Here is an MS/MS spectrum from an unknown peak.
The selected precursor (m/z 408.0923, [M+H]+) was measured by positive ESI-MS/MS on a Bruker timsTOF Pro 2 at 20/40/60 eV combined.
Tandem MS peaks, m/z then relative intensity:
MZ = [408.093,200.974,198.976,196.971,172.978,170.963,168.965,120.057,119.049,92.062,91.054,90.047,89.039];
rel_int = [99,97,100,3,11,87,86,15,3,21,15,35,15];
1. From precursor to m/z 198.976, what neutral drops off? C10H15N3O2
2. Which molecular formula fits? C18H22BrN3O3
3. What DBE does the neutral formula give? 9
4. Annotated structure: CCCCn1nc(C(=O)N(C)Cc2cc(Br)ccc2OC)ccc1=O
